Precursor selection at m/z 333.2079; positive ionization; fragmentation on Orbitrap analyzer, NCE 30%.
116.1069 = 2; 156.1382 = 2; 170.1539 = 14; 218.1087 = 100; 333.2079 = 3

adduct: [M+H]+
neutral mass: 332.2012
formula: C18H25FN4O
groups: tertiary amine, benzene ring, morpholine, pyrimidine, aryl fluoride
smiles: CC1CN(C(C)(C)CNc2ncnc3ccc(F)cc23)CC(C)O1
